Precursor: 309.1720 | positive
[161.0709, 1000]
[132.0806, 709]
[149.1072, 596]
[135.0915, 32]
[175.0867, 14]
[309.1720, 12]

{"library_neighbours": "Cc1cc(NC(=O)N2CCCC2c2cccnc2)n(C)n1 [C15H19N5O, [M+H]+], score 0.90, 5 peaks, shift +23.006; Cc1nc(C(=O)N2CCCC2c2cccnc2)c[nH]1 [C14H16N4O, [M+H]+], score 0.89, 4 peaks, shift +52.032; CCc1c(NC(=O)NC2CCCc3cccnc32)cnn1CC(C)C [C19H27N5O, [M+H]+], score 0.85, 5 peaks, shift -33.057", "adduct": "[M+H]+", "neutral_mass": "308.1637", "candidate_formulas": "C15H21FN4O2 (-0.4 ppm), C18H20N4O (+3.3 ppm), C12H22F2N4O3 (-4.1 ppm); 13 CHNOPSFCl formulas within 5 ppm", "formula": "C18H20N4O", "fragments": "161.0709 C9H9N2O+; 149.1072 C9H13N2+; 132.0806 C9H10N+", "smiles": "O=C(Nc1ccc2c(n1)CCC2)NC(c1ccccn1)C1CC1", "instrument": "Orbitrap ID-X", "collision_energy": "NCE 20"}
